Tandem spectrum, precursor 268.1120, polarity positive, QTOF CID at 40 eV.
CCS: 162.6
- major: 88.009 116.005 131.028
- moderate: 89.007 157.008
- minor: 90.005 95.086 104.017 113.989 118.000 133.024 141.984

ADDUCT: [M+H]+
NEUTRAL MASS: 267.1041
PRECURSOR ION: C12H18N3O2S+
FRAGMENTS: 157.008 C5H5N2O2S+, 141.984 C4H2N2O2S+, 131.028 C4H7N2OS+, 116.005 C3H4N2OS+, 95.086 C7H11+, 88.009 C2H4N2S+
FORMULA: C12H17N3O2S
RDBE: 6
GROUPS: methoxy; urea; thiazole
SMILES: COc1cnc(NC(=O)NCC2CC=CCC2)s1
